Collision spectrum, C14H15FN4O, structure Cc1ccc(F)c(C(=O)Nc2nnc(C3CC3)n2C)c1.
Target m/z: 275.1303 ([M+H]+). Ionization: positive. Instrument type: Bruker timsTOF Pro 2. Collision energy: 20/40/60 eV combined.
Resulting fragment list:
-----
275.132:100%
257.120:4%
140.083:3%
137.041:83%
109.046:38%
83.030:13%
-----
CCS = 161.6
